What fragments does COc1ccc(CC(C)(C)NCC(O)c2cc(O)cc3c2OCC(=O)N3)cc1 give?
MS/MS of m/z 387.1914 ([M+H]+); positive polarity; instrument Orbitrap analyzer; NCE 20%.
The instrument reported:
121.0648 4 C8H9O+
163.1117 100 C11H15O+
207.0765 73 C10H11N2O3+
225.0871 23 C10H13N2O4+
387.1913 9 C21H27N2O5+
